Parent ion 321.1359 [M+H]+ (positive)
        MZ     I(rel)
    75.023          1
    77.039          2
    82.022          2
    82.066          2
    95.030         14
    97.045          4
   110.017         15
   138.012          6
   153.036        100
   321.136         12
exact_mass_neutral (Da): 320.1285
From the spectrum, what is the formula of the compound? C15H17FN4O3
Which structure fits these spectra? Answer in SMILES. O=C(c1cc(F)ccc1OC)N1CCC(O)(Cn2ccnn2)C1
Instrument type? Bruker timsTOF Pro 2
CE: stepped 20/40/60 eV
Collision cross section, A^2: 167.1
